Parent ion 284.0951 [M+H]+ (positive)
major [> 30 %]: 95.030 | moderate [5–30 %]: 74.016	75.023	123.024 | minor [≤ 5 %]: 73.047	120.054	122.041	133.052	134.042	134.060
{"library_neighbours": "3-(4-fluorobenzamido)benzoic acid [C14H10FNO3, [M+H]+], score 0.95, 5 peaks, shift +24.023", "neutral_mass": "283.0869", "candidate_formulas": "C8H18ClN5O2S (+3.0 ppm), C14H10FN5O (+3.1 ppm), C13H15ClFN3O (-3.3 ppm), C12H20Cl2FNO (-9.8 ppm); 29 CHNOPSFCl formulas within 10 ppm", "formula": "C14H10FN5O", "fragments": "123.024 C7H4FO+; 95.030 C6H4F+; 75.023 C6H3+", "smiles": "O=C(Nc1cnn(-c2ncccn2)c1)c1ccc(F)cc1", "instrument": "Bruker timsTOF Pro 2", "collision_energy": "60 eV", "ccs": "163.1"}
